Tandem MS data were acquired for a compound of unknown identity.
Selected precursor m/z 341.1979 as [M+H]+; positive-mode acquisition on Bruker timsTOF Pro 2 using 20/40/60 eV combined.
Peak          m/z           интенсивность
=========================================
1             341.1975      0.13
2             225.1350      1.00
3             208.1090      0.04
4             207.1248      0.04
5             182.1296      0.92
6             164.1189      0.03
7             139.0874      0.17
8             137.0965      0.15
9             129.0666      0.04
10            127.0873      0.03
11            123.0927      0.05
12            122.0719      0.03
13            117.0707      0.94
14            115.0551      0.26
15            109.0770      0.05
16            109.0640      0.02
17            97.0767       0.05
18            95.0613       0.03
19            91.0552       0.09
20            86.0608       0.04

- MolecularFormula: C19H24N4O2
- Predicted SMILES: CCn1cc(C2CN(C(=O)NC3CCc4ccccc43)CCO2)cn1
